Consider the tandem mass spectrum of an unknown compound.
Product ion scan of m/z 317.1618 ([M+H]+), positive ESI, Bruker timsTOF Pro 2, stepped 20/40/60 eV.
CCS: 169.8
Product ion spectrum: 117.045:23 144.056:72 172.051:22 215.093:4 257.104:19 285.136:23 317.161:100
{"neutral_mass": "316.1535", "precursor_ion": "C16H21N4O3+", "formula": "C16H20N4O3", "groups": "amide; methoxy; pyridine; morpholine; imidazole", "smiles": "COCCC1COCCN1C(=O)c1ccnc(-c2ncc[nH]2)c1"}
